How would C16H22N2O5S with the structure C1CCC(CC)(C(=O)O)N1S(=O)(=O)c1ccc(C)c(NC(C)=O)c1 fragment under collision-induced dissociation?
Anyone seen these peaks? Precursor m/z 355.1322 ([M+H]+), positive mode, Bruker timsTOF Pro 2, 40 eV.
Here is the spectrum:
Faint: 127.0851
Moderate: 71.0502, 82.0284, 84.0820, 98.0616, 114.0564, 115.0581, 124.0516, 152.0722, 152.0817, 167.0886, 168.1021, 226.1232
Intense: 194.0932
CCS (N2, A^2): 183.3
